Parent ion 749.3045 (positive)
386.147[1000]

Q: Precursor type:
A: [2M+Na]+
Q: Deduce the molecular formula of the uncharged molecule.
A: C21H21N3O3
Q: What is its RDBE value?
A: 13
Q: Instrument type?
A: Bruker timsTOF Pro 2
Q: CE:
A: 40 eV
Q: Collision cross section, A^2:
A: 265.5
